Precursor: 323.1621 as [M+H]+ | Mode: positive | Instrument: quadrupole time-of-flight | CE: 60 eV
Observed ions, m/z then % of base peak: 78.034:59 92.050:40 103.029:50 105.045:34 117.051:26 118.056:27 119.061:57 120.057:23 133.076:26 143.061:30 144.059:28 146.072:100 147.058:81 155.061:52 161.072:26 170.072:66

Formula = C17H18N6O
Smiles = CNC(=O)c1cccnc1N1CCN(c2ncccc2C#N)CC1
